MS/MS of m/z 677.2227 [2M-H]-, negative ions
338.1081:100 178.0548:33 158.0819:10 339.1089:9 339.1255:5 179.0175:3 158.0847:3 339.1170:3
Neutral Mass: 339.1140
Formula: C16H21NO5S
Fragments: 178.0548 C6H12NO3S-; 158.0819 C7H12NO3-
Smiles: COC1(C(=O)O)CCCN(S(=O)(=O)C2Cc3ccccc3C2)C1
Instrument: Bruker timsTOF Pro 2
Collision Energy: stepped 20/40/60 eV
Ccs: 239.3
